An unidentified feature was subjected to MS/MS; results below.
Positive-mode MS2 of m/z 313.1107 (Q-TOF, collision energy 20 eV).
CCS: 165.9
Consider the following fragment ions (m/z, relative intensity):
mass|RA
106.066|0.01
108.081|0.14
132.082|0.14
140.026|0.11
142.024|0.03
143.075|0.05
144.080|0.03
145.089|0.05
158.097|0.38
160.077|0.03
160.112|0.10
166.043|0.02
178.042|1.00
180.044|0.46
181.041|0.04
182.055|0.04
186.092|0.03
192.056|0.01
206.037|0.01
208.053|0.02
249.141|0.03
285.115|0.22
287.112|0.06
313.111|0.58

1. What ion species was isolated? [M+H-CH3OH]+
2. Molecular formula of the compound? C19H21ClN2O2
3. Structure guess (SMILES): COCc1cccc(NC2CCCN(c3ccccc3Cl)C2=O)c1
4. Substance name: 1-(2-chlorophenyl)-3-{[3-(methoxymethyl)phenyl]amino}piperidin-2-one
